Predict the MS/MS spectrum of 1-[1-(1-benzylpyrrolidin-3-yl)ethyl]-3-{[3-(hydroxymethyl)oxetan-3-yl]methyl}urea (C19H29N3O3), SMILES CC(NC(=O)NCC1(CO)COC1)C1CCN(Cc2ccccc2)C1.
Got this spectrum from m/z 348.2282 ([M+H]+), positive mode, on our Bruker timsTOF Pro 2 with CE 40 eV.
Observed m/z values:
<mz_values>91.055 96.081 118.087 139.087 188.144 205.170 231.150</mz_values>
<intensity_values>100 3 2 8 12 3 33</intensity_values>
<label>"C7H7+" "C6H10N+" "C5H12NO2+" "C7H11N2O+" "C13H18N+" "C13H21N2+" "C14H19N2O+"</label>
